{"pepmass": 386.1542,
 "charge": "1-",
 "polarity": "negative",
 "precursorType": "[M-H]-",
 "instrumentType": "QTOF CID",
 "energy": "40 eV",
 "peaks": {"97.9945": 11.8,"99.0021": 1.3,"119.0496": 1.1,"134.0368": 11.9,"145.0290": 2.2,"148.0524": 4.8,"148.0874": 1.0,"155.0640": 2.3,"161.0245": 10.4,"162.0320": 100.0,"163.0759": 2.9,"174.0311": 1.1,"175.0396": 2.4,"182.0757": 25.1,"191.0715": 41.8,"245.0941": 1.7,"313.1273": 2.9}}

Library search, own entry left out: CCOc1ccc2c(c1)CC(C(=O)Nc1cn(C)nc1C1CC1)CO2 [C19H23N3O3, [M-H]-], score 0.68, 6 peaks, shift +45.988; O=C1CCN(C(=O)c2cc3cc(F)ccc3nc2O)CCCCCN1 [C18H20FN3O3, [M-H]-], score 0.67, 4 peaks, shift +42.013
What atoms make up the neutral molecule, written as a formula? C20H25N3O3S
SMILES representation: CCOc1ccc2c(c1)CC(C(=O)Nc1ncc(C3CCNCC3)s1)CO2
Molecule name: 6-ethoxy-N-[5-(piperidin-4-yl)-1,3-thiazol-2-yl]-3,4-dihydro-2H-1-benzopyran-3-carboxamide
